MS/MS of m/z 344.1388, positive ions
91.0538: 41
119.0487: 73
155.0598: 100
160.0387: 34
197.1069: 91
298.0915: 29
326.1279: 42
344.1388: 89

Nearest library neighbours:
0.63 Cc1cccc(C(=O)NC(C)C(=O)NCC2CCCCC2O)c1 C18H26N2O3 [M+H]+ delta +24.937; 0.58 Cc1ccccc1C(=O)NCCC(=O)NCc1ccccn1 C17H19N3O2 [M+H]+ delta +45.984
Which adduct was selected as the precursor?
[M+H]+
Q: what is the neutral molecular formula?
C21H17N3O2
Fragment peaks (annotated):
326.1279 C21H16N3O+; 197.1069 C13H13N2+; 155.0598 C10H7N2+
NEUTRAL_LOSSES:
H2O (water) to 326.1279
Structure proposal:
N#Cc1ccc2[nH]cc(CCCCN3C(=O)c4ccccc4C3=O)c2c1
Instrument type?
Orbitrap ID-X
CE:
NCE 20/30/60 merged
